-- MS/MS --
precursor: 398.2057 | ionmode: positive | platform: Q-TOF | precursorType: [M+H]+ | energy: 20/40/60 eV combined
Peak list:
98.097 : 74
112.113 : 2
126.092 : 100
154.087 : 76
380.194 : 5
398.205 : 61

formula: C20H26F3N3O2
neutral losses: H2O (water) to 380.194
name: 2-(2-oxoazepan-1-yl)-N-[2-(piperidin-1-yl)-5-(trifluoromethyl)phenyl]acetamide
smiles: N(C(=O)CN1CCCCCC1=O)c1cc(C(F)(F)F)ccc1N1CCCCC1
